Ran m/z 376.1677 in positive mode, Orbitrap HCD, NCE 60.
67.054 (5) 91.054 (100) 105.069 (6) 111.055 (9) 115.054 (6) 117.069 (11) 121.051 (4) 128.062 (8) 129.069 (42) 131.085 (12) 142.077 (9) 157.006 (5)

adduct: [M+H]+
formula: C19H25N3O3S
groups: sulfonamide, benzene ring, pyridine
smiles: CN(C)S(=O)(=O)c1ccc(NCC2(c3ccccc3)CCOCC2)nc1
name: N,N-dimethyl-6-{[(4-phenyloxan-4-yl)methyl]amino}pyridine-3-sulfonamide
